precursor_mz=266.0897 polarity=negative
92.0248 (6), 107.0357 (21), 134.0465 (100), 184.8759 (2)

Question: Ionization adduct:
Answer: [M-H]-
Question: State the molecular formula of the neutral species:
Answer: C10H13N5O4
Question: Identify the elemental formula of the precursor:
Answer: C10H12N5O4-
Question: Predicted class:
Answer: Nucleosides, nucleotides, and analogues / Purine nucleosides
Question: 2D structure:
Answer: Nc1ncnc2c1ncn2C1OC(CO)C(O)C1O
Question: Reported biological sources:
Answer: Crocus sativus, Ophiocordyceps sinensis and 58 more
Question: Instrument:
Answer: Orbitrap ID-X
Question: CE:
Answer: 60% (normalized)
